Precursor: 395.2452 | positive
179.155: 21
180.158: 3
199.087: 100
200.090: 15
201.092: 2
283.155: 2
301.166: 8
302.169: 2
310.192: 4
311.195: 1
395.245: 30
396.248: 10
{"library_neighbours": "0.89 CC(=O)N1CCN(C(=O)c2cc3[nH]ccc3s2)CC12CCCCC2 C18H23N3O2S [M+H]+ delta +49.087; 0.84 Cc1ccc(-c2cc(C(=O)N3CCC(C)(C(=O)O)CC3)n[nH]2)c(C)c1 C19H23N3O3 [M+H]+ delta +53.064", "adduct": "[M+H]+", "formula": "C23H30N4O2", "fragments": "301.166 C16H21N4O2+, 199.087 C12H11N2O+, 179.155 C11H19N2+", "smiles": "c1ccc(-c2c(C(=O)N3CCN(C(C)=O)C4(CCCCC4)C3)cnn2CC)cc1", "instrument": "Bruker timsTOF Pro 2", "collision_energy": "20 eV", "ccs": "195.9"}
